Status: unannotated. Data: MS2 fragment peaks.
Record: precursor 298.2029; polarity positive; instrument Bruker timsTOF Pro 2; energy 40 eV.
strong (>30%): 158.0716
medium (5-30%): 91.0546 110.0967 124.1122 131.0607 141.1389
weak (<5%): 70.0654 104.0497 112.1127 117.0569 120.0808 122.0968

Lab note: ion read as [M+H]+, so M = 298.2029 - 1.0073 = 297.1956 Da.
Q: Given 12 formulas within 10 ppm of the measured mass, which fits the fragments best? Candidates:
C17H23N5 +0.9 ppm, 99%
C14H24FN5O -2.9 ppm, 37%
C9H27N7O2S +3.1 ppm, 7%
C16H28ClN3 -5.2 ppm, 35%
C16H27NO4 +5.4 ppm, 32%
Fragment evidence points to C17H23N5; deviation +0.9 ppm, 9 rings plus double bonds.
Can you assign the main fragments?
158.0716 C9H8N3+, loss of C8H16N2
141.1389 C8H17N2+, loss of C9H7N3
124.1122 C8H14N+, loss of C9H10N4
110.0967 C7H12N+, loss of C10H12N4
91.0546 C7H7+, loss of C10H17N5; benzyl/tropylium
Which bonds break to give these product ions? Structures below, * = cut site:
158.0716 *C(c1ccccc1)c1nnc[nH]1
141.1389 *NCC1CCN(C2CC2)C1
124.1122 *CC1CCN(C2CC2)C1
110.0967 *C1CCN(C2CC2)C1
The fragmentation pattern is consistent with c1ccc(C(NCC2CCN(C3CC3)C2)c2nnc[nH]2)cc1, formula C17H23N5.
